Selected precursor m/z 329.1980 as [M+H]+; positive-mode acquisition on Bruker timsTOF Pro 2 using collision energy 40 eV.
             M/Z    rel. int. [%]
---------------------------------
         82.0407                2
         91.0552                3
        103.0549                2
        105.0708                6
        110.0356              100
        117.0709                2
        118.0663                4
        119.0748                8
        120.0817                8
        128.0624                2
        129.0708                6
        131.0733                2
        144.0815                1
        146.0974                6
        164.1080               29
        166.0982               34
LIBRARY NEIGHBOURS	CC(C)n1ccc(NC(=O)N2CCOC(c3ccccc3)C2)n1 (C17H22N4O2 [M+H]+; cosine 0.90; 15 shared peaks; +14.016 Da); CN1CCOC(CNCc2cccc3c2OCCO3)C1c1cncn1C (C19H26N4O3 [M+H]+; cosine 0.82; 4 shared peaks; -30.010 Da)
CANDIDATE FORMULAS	C18H24N4O2 (+2.4 ppm), C17H29ClN2O2 (-3.1 ppm), C13H25ClN8 (+5.0 ppm), C11H21FN10O (+7.1 ppm); 30 CHNOPSFCl formulas within 10 ppm
FORMULA	C18H24N4O2
PRECURSOR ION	C18H25N4O2+
SMILES	C1(c2ccccc2)CN(C(=O)Nc2cnn(CC(C)C)c2)CCO1
NAME	N-[1-(2-methylpropyl)-1H-pyrazol-4-yl]-2-phenylmorpholine-4-carboxamide
